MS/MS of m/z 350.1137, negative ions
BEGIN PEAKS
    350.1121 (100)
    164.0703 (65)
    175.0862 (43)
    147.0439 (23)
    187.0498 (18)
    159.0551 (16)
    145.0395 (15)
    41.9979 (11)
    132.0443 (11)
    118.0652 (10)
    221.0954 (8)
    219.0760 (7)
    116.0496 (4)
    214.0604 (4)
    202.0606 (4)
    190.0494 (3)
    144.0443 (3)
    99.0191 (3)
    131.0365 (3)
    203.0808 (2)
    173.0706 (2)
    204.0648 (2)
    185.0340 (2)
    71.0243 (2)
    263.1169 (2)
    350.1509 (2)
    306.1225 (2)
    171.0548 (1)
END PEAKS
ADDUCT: [M-H]-
CANDIDATE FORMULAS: C20H18FN3S (+1.2 ppm), C11H22Cl2F3N5 (+1.5 ppm), C19H17N3O4 (-2.6 ppm), C18H20F2NO2P (+2.9 ppm); 37 CHNOPSFCl formulas within 5 ppm
FORMULA: C19H17N3O4
DIAGNOSTIC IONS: 41.9979 = cyanate
SMILES: O=C(Cn1ncc2ccccc2c1=O)NC(Cc1ccccc1)C(=O)O
INSTRUMENT: Orbitrap ID-X
COLLISION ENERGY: 20% (normalized)
